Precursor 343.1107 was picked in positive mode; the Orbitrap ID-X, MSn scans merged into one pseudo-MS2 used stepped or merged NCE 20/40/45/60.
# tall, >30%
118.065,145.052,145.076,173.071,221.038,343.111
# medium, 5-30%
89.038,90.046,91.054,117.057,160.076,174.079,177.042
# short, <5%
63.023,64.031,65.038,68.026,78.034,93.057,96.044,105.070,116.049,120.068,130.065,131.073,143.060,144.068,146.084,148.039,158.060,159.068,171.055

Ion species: [M+H]+. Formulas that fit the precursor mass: C18H18N2O3S (-1.1 ppm), C9H20FN6O3PS (-1.5 ppm), C12H19N6O2PS (+1.9 ppm), C18H15F5O (-2.6 ppm); 44 CHNOPSFCl formulas within 5 ppm. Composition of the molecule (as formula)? C18H18N2O3S. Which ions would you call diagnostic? 91.054 = benzyl/tropylium. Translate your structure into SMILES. Cc1cccc(CS(=O)(=O)NCc2ccc(-c3ccco3)nc2)c1.
